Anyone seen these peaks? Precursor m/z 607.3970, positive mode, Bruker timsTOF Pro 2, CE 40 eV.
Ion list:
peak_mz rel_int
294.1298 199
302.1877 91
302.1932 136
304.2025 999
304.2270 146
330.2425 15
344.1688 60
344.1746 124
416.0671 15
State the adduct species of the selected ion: [2M+H]+
So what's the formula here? C17H25N3O2
Note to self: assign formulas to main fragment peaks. 304.2025 C17H26N3O2+, 302.1877 C17H24N3O2+
Unsaturation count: 7
